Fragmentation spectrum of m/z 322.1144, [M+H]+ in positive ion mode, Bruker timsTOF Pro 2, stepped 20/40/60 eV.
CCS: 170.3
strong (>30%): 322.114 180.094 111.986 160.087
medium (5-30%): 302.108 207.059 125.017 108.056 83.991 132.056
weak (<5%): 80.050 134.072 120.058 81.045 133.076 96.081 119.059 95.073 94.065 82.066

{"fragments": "302.108 C14H16N5OS+, 207.059 C10H11N2OS+, 180.094 C9H11FN3+, 160.087 C9H10N3+, 132.056 C7H6N3+, 125.017 C5H5N2S+, 111.986 C4H2NOS+, 108.056 C5H6N3+", "formula": "C14H16FN5OS", "rdbe": "9", "smiles": "CN(CC1CC(F)CN1c1cccnn1)C(=O)c1cscn1"}
